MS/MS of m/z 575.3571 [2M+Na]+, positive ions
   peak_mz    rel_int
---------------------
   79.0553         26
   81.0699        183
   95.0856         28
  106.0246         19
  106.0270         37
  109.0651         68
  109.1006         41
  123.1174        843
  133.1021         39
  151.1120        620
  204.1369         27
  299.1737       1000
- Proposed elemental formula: C16H24N2O2
- Composition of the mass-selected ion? C32H48N4NaO4+
- Can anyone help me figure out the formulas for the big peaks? 299.1737 C16H24N2NaO2+; 151.1120 C10H15O+; 123.1174 C9H15+
- SMILES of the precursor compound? CC(C)=CC1C(C(=O)N(C)Cc2cc(C)on2)C1(C)C
- MS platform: Bruker timsTOF Pro 2
- Collision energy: 60 eV
- Collision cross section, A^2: 242.7
